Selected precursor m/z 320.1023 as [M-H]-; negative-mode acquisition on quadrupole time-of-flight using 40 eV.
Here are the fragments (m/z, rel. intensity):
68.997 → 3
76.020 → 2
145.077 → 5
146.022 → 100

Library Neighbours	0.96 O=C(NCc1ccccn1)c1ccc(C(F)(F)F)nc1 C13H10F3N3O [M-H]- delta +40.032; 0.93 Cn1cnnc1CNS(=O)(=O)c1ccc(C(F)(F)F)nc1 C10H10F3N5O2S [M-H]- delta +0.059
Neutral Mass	321.1089
Candidate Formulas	C16H14F3N3O (+2.1 ppm), C8H21F2N5O2S2 (-2.8 ppm), C9H17FN7O3P (-5.8 ppm); 51 CHNOPSFCl formulas within 10 ppm
Formula	C16H14F3N3O
Smiles	NC1c2ccccc2CC1NC(=O)c1ccc(C(F)(F)F)nc1
